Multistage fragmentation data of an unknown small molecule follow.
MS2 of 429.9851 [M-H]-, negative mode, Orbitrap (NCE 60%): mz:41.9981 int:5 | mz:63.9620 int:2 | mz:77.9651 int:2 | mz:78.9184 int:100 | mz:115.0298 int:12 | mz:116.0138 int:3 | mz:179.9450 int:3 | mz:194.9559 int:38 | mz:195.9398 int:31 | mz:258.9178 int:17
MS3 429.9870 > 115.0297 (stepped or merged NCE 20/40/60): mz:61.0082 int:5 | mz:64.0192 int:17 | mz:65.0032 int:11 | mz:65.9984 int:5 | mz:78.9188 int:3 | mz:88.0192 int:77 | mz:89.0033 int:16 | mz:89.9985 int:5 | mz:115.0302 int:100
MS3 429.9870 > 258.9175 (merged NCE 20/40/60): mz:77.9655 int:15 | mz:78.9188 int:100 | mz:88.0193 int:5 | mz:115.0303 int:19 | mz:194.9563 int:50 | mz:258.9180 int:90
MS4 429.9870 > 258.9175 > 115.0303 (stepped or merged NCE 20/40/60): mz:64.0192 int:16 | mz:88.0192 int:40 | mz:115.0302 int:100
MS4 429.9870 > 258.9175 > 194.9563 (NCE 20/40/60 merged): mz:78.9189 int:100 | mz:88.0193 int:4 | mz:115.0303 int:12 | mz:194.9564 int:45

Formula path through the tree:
C18H13BrN3O3S- -(C11H9NO)-> C7H4BrN2O2S-
Q: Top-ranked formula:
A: C18H14BrN3O3S
Q: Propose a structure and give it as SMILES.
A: C(=O)(Cc1c[nH]c2c(C)cccc12)NS(=O)(=O)c1cc(Br)cc(C#N)c1
